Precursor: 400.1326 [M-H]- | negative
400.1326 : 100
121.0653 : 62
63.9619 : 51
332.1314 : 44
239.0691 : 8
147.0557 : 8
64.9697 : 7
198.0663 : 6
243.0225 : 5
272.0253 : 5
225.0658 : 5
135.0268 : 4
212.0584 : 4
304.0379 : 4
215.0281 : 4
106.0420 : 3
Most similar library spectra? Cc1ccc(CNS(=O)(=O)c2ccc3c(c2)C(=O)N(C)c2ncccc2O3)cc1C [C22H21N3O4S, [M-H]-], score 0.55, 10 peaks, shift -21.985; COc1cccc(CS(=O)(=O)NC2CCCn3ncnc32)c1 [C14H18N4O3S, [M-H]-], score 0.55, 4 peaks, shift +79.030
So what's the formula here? C20H23N3O4S
double_bond_equivalents: 11
Proposed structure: CN1C(=O)c2cc(S(=O)(=O)NC3CCCCCC3)ccc2Oc2cccnc21
Which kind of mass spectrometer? Orbitrap ID-X
Which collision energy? merged NCE 20/60
